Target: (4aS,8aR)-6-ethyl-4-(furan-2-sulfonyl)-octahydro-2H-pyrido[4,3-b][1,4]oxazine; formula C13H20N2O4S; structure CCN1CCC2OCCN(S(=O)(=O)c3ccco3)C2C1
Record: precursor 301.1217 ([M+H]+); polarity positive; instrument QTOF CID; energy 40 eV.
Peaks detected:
72.082:133[C4H10N+] 82.066:265[C5H8N+] 84.082:180[C5H10N+] 97.089:150[C6H11N+] 110.097:530[C7H12N+] 112.077:123[C6H10NO+] 130.981:999[C4H3O3S+] 139.124:170[C8H15N2+] 151.124:225[C9H15N2+] 169.135:200[C9H17N2O+] 174.023:403[C6H8NO3S+] 301.123:560[C13H21N2O4S+]
